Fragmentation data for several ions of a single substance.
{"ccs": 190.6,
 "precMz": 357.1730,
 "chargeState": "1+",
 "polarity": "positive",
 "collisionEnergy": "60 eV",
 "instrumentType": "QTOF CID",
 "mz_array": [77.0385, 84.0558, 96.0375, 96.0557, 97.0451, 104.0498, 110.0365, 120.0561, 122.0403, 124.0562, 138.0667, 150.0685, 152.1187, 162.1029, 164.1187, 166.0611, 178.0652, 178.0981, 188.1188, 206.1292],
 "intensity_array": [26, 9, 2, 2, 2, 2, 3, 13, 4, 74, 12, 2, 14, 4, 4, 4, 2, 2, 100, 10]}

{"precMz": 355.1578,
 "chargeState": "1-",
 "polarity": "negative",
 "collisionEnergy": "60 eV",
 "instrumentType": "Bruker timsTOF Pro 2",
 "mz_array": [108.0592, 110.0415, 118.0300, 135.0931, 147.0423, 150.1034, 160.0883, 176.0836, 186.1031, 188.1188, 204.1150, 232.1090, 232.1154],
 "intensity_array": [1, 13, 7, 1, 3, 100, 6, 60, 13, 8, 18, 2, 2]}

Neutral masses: 356.1657 from 357.1730 as [M+H]+; 356.1651 from 355.1578 as [M-H]-.
Q: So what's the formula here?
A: C19H21FN4O2
Q: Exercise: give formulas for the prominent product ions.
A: from the [M-H]- precursor, 188.1188 C11H14N3-, 186.1031 C11H12N3-, 150.1034 C8H12N3-, 118.0300 C7H4NO-, 110.0415 C6H5FN-
Q: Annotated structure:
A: O=C(Nc1cc(C2CCCC2)[nH]n1)C1CC(=O)N(c2ccccc2F)C1
